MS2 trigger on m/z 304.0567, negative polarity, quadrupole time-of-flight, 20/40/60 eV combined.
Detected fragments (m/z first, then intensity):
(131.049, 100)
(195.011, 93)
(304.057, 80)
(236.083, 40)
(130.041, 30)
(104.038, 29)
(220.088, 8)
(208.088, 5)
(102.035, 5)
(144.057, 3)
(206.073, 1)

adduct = [M-H]-
formula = C14H12FN3O2S
name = 1-(2-fluorophenyl)-N-(1H-indazol-5-yl)methanesulfonamide
smiles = O=S(=O)(Cc1ccccc1F)Nc1ccc2[nH]ncc2c1
